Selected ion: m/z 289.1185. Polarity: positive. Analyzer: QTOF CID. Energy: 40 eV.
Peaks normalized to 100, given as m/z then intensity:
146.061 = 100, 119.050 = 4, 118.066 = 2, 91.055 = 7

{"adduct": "[M+H]+", "fragments": "146.061 C9H8NO+, 119.050 C8H7O+, 91.055 C7H7+", "formula": "C15H16N2O4", "rdbe": "9", "smiles": "C(=O)(O)C1CC(NC(=O)CN2Cc3ccccc3C2=O)C1"}
